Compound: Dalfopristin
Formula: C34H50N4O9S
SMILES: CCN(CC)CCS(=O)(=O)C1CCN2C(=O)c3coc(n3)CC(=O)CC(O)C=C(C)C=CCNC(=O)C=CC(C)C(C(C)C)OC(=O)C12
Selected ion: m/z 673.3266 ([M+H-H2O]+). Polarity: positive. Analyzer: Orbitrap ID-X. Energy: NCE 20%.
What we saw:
strong (>30%): 166.089 [C6H16NO2S+]
medium (5-30%): 508.243 [C28H34N3O6+] 673.324 [C34H49N4O8S+]
weak (<5%): 260.092 336.134 355.128
